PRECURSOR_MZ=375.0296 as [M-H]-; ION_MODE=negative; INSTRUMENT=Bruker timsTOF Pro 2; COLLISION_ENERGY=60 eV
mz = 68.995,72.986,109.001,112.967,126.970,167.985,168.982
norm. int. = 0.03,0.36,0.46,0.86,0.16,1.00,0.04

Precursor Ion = C14H11ClF3N4OS-
Formula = C14H12ClF3N4OS
Rdbe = 9
Smiles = O=C(Nc1nnc(C(F)(F)F)s1)NC(c1ccc(Cl)cc1)C1CC1
